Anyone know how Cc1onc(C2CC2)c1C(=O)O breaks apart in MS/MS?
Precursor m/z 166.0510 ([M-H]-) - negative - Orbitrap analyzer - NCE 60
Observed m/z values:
[(40.0189 424) (41.0029 173) (52.0188 63) (55.0185 397) (64.0188 46) (65.9980 287) (78.0344 34) (82.0293 999)]
